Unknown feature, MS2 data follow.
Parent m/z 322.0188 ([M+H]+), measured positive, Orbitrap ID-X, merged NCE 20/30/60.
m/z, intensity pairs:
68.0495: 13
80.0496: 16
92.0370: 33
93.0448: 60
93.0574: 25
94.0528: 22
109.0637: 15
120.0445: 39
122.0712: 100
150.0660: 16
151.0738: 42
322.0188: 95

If [M+H]+ is correct, the neutral compound is 322.0188 - 1.0073 = 321.0115 Da.
Elemental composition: C13H12BrN3O2, +0.7 ppm, RDBE 9.
The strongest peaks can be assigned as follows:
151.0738 C7H9N3O+, loss of C6H4BrO
150.0660 C7H8N3O+, loss of C6H5BrO
122.0712 C6H8N3+, loss of C7H5BrO2
120.0445 C7H6NO+, loss of C6H7BrN2O
94.0528 C5H6N2+, loss of C8H7BrNO2
93.0448 C5H5N2+, loss of C8H8BrNO2
92.0370 C5H4N2+, loss of C8H9BrNO2
68.0495 C4H6N+, loss of C9H7BrN2O2
Assigned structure c1cc(OCC(=O)NN=Cc2ccc[nH]2)ccc1Br; molecular formula C13H12BrN3O2.
